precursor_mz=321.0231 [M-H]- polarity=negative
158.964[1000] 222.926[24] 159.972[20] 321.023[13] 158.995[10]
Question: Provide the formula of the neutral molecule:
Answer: C12H16Cl2N2O2S
Question: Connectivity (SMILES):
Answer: O=S(=O)(Nc1cc(Cl)cc(Cl)c1)N1CCCCCC1
Question: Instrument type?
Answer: Orbitrap ID-X
Question: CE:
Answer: 60% (normalized)
